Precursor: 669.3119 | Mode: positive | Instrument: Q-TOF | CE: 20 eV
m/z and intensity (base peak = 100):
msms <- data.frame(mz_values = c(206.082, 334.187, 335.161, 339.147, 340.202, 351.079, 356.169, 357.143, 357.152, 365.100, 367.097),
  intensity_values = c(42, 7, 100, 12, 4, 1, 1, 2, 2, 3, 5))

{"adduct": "[2M+H]+", "neutral_mass": "334.1529", "formula": "C17H22N2O5", "rdbe": "8", "groups": "carboxylic acid, amide, phenol, benzene ring, piperidine", "smiles": "CN(CC(=O)N1CCCC(C(=O)O)C1)C(=O)Cc1ccc(O)cc1"}
